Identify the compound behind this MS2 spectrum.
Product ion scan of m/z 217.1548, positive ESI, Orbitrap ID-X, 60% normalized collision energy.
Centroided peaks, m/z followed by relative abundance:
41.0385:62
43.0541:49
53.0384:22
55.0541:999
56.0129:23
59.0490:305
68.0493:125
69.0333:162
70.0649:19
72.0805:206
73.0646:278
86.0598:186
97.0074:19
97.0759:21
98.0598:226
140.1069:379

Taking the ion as [M+H]+, the neutral mass is 217.1548 - 1.0073 = 216.1475 Da.
The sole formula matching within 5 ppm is C10H20N2O3, at +0.6 ppm with RDBE 2.
Annotated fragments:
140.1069 C8H14NO+, loss of C2H7NO2
98.0598 C5H8NO+, loss of C5H13NO2
86.0598 C4H8NO+, loss of C6H13NO2
73.0646 C4H9O+, loss of C6H12N2O2
72.0805 C4H10N+, loss of C6H11NO3
69.0333 C4H5O+, loss of C6H16N2O2
68.0493 C4H6N+, loss of C6H15NO3
59.0490 C3H7O+, loss of C7H14N2O2
55.0541 C4H7+, loss of C6H14N2O3
Interpreted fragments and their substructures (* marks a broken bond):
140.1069 *CCCC(=O)NCC(*)(C)C
86.0598 *C(=O)CCCN
72.0805 *NCC(*)(C)C
68.0493 *NCC(*)(C)C
Record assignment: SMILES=N(CC(C)(C)C(=O)OC)C(=O)CCCN; formula=C10H20N2O3
